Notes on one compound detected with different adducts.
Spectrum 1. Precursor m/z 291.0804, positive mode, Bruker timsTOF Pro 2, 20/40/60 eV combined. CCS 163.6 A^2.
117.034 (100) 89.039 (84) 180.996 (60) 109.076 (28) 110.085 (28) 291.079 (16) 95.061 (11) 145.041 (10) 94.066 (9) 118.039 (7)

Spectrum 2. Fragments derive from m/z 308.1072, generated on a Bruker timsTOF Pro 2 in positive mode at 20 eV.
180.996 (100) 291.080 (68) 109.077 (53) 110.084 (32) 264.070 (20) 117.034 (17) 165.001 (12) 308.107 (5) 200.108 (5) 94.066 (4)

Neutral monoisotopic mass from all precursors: 290.0731 from 291.0804 as [M+H]+, 290.0734 from 308.1072 as [M+NH4]+.
Deduce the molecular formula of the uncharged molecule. C14H14N2O3S
Exercise: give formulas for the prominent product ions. from the [M+H]+ precursor, 180.996 C8H5O3S+, 117.034 C8H5O+, 110.085 C6H10N2+, 109.076 C6H9N2+, 89.039 C7H5+
Which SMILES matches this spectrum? CC1(C)CC1(C#N)NS(=O)(=O)c1cccc2ccoc12
Which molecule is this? N-(1-cyano-2,2-dimethylcyclopropyl)-1-benzofuran-7-sulfonamide
